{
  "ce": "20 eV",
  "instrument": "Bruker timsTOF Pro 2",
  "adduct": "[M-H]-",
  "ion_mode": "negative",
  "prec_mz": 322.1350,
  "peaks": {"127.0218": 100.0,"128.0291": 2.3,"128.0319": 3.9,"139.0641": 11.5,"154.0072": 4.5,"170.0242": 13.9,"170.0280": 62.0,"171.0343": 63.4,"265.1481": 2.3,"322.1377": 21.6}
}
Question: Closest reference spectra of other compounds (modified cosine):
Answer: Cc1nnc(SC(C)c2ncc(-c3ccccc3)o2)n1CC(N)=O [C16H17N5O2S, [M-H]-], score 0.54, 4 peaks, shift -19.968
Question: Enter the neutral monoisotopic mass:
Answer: 323.1416
Question: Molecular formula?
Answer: C14H21N5O2S
Question: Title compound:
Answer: 2-(3-{[1-(5-tert-butyl-1,3-oxazol-2-yl)ethyl]sulfanyl}-5-methyl-4H-1,2,4-triazol-4-yl)acetamide
Question: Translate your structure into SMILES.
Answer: Cc1nnc(SC(C)c2ncc(C(C)(C)C)o2)n1CC(N)=O
